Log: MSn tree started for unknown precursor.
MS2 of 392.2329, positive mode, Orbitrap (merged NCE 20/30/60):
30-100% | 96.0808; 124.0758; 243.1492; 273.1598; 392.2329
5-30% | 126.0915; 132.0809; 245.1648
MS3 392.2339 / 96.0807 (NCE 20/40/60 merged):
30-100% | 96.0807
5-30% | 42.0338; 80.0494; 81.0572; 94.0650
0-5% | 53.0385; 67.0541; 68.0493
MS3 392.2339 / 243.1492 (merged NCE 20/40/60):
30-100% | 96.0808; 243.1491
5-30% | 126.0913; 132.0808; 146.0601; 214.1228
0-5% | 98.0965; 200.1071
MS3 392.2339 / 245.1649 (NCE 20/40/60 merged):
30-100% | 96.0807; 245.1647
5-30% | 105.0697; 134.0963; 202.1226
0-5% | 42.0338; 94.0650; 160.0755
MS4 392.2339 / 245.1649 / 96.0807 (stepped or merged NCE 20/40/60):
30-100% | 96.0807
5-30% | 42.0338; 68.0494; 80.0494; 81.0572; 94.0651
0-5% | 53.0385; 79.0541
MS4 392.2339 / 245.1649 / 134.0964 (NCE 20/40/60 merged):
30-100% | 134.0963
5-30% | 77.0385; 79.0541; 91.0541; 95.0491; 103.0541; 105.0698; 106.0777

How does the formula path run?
C24H30N3O2+, minus C18H20N2O2 gives C6H10N+
C24H30N3O2+, minus C9H11NO gives C15H19N2O+
C24H30N3O2+, minus C9H9NO gives C15H21N2O+, minus C9H11NO gives C6H10N+
C24H30N3O2+, minus C9H9NO gives C15H21N2O+, minus C6H9NO gives C9H12N+
{"adduct": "[M+H]+", "formula": "C24H29N3O2", "smiles": "Cc1cc(C)cc(NC(=O)CN2CCC(C(=O)N3CCc4ccccc43)CC2)c1"}
